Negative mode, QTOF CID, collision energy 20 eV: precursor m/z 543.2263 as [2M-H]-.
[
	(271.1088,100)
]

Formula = C15H16N2O3
